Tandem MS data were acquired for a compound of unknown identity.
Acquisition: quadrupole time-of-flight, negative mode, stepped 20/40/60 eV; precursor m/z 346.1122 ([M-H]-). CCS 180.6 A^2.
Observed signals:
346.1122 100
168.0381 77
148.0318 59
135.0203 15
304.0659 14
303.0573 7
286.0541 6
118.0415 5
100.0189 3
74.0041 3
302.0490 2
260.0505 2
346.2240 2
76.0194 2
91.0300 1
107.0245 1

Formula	C16H15F2N5O2
Smiles	CC(C)Oc1ncccc1NC(=O)c1ccc2nnc(C(F)F)n2c1
Name	3-(difluoromethyl)-N-[2-(propan-2-yloxy)pyridin-3-yl]-[1,2,4]triazolo[4,3-a]pyridine-6-carboxamide
